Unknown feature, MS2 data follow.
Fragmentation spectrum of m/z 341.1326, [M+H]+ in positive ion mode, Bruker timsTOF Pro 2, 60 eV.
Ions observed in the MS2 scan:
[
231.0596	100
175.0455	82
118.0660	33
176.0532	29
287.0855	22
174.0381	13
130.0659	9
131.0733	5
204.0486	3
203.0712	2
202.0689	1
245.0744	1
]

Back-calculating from [M+H]+, 341.1326 - 1.0073 yields a neutral mass of 340.1253 Da.
formula_candidates=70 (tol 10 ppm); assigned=C19H20N2O2S; error=+2.3 ppm; rdbe=11
Candidate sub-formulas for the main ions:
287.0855 C15H15N2O2S+, loss of C4H6
231.0596 C12H11N2OS+, loss of C7H10O
176.0532 C10H10NS+, loss of C9H11NO2
175.0455 C10H9NS+, loss of C9H12NO2
174.0381 C10H8NS+, loss of C9H13NO2
131.0733 C9H9N+, loss of C10H12NO2S
130.0659 C9H8N+, loss of C10H13NO2S
118.0660 C8H8N+, loss of C11H13NO2S
Fragment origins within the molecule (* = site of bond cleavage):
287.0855 *OC1(*)CCN(C(=O)c2ccc(-c3ccncc3C)s2)C1
176.0532 *c1ccc(-c2ccncc2C)s1
175.0455 *c1ccc(-c2ccncc2C)s1
174.0381 *c1ccc(-c2ccncc2C)s1
The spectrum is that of 2-[5-(3-methylpyridin-4-yl)thiophene-2-carbonyl]-6-oxa-2-azaspiro[4.5]dec-8-ene, C19H20N2O2S, SMILES C1CN(C(=O)c2ccc(-c3ccncc3C)s2)CC12CC=CCO2.
Can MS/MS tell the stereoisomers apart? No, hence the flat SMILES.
